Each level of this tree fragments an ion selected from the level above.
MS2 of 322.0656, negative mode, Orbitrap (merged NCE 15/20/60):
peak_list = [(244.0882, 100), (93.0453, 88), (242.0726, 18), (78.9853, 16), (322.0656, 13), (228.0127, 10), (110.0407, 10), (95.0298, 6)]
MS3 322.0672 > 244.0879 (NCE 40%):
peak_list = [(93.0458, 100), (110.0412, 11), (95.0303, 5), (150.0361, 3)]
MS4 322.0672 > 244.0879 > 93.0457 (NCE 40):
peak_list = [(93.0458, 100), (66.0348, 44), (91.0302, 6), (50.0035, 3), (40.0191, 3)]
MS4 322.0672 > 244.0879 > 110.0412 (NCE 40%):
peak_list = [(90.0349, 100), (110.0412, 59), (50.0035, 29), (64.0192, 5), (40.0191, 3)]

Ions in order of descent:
C14H13FN3O3S- -(CH2O2S)-> C13H11FN3O- -(C8H6FNO)-> C5H5N2-
C14H13FN3O3S- -(CH2O2S)-> C13H11FN3O- -(C7H6N2O)-> C6H5FN-
Q: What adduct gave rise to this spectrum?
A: [M-H]-
Q: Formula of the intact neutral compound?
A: C14H14FN3O3S
Q: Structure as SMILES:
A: CS(=O)(=O)N(CC(=O)Nc1cccnc1)c1cccc(F)c1
Q: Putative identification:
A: 2-[3-fluoro(methylsulfonyl)anilino]-N-(3-pyridinyl)acetamide
